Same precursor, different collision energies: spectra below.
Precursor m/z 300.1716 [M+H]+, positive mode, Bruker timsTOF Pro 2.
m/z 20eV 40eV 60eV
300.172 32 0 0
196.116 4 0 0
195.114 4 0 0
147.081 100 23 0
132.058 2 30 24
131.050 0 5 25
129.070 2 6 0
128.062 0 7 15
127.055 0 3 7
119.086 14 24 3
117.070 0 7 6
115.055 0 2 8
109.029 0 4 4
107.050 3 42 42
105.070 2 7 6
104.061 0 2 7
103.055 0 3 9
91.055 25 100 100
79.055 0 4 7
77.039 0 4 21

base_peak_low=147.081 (C10H11O+); base_peak_high=91.055 (C7H7+)
FORMULA	C17H21N3O2
SMILES	Cc1noc(C2CCN(Cc3ccccc3OC3CC3)C2)n1
